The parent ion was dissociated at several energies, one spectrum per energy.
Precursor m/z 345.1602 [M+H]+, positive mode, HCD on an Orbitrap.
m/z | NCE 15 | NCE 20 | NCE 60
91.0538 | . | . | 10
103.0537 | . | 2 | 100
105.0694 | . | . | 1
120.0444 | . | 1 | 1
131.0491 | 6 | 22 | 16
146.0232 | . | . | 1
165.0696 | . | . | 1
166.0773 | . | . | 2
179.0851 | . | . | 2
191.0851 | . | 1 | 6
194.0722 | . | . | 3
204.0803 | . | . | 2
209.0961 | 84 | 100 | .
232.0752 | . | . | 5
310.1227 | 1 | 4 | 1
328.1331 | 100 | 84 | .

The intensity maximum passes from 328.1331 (C22H18NO2+) at low energy to 103.0537 (C8H7+) at high energy.
{"fragments": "328.1331 C22H18NO2+; 209.0961 C15H13O+; 131.0491 C9H7O+; 103.0537 C8H7+", "formula": "C22H20N2O2", "smiles": "c1ccc(C(=O)Nc2ccccc2C(N)=O)c(CCc2ccccc2)c1"}
